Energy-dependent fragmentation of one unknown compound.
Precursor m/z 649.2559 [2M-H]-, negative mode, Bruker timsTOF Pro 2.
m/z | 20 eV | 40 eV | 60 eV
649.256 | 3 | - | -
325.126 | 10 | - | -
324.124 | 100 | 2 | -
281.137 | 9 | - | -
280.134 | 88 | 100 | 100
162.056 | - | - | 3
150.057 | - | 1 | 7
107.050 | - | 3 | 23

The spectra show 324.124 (C19H18NO4-) as the strongest signal at low energy, with 280.134 (C18H18NO2-) taking its place at high energy.
FRAGMENTS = 324.124 C19H18NO4-, 280.134 C18H18NO2-, 107.050 C7H7O-
FORMULA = C19H19NO4
SMILES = O=C(Cc1ccc(O)cc1)N1CCC(C(=O)O)(c2ccccc2)C1
